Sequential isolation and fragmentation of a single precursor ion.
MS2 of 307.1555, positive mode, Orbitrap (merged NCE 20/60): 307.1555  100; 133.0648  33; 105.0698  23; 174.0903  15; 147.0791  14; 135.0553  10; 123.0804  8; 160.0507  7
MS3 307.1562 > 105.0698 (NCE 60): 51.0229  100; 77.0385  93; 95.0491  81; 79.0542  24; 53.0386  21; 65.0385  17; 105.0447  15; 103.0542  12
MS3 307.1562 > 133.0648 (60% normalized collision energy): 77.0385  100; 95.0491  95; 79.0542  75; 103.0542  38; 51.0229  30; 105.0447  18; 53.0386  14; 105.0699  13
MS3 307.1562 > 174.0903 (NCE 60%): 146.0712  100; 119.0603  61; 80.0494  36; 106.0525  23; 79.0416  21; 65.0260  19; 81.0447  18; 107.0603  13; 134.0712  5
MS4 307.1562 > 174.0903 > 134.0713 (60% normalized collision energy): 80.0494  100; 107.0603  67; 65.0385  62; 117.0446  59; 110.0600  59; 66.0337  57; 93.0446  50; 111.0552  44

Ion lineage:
C18H19N4O+ -(C10H10N4O)-> C8H9+
C18H19N4O+ -(C9H10N4)-> C9H9O+
{"adduct": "[M+H]+", "formula": "C18H18N4O", "smiles": "Cc1ccc(C)c(C(=O)Nc2ccc(-n3ccnc3C)nc2)c1"}
